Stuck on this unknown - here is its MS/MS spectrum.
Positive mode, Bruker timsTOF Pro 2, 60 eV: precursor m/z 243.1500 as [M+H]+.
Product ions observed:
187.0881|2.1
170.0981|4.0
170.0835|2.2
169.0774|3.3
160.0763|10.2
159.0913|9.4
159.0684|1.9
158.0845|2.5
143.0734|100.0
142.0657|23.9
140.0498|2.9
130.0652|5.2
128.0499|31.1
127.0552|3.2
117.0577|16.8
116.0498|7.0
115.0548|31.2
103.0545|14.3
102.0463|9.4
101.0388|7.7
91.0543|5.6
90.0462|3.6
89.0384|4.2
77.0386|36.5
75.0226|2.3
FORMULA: C15H18N2O
SMILES: C(NC(=O)c1cc(C)nc2ccccc12)C(C)C
